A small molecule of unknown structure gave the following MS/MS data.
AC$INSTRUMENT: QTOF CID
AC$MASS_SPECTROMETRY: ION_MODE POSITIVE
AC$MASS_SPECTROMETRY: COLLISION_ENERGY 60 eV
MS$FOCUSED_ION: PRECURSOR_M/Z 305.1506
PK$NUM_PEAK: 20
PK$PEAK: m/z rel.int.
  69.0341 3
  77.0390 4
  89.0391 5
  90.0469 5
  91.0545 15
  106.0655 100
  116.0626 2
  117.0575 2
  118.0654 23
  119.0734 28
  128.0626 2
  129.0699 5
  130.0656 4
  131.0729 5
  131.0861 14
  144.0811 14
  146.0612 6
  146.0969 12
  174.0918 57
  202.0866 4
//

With [M+H]+ as the ion type, we get M = 305.1506 - 1.0073 = 304.1433.
Mass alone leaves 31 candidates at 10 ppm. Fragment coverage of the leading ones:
C17H16N6 -1.1 ppm, 75%
C16H20N2O4 +3.3 ppm, 95%
C14H17FN6O -4.8 ppm, 97%
C16H21ClN4 -7.1 ppm, 77%
C9H17FN8O3 +8.4 ppm, 97%
Fragment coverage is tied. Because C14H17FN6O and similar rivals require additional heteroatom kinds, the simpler C16H20N2O4 is chosen (+3.3 ppm; RDBE 8).
Observed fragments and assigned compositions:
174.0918 C11H12NO+, loss of C5H9NO3
144.0811 C10H10N+, loss of C6H11NO4
131.0861 C10H11+, loss of C6H10N2O4
119.0734 C8H9N+, loss of C8H12NO4
118.0654 C8H8N+, loss of C8H13NO4
106.0655 C7H8N+, loss of C9H13NO4
91.0545 C7H7+, loss of C9H14N2O4; benzyl/tropylium
Cleavage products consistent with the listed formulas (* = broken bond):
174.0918 *Cc1ccc(N2CCCC2=O)cc1
91.0545 *Cc1ccc(*)cc1
The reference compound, CC(C)(NC(=O)Cc1ccc(N2CCCC2=O)cc1)C(=O)O, has the formula C16H20N2O4.
